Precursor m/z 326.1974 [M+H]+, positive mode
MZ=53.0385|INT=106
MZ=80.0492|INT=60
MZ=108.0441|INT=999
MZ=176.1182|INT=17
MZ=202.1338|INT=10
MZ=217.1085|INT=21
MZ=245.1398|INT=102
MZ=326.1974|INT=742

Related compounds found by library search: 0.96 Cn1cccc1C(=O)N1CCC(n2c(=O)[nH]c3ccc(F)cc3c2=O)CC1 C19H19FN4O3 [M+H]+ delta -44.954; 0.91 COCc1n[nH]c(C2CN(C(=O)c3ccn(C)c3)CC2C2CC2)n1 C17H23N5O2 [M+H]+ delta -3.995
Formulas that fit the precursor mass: C18H23N5O (-0.4 ppm), C18H31NS2 (+1.0 ppm), C13H23F4N5 (+3.6 ppm); 10 CHNOPSFCl formulas within 5 ppm
Empirical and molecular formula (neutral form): C18H23N5O
What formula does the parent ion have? C18H24N5O+
What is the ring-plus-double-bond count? 10
Moieties: amide; piperazine
Predicted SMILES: N1(c2cc3c(nn2)CCCC3)CCN(C(=O)c2cccn2C)CC1
Instrument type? Orbitrap ID-X, MSn scans merged into one pseudo-MS2
Which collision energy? merged NCE 20/40/45/60
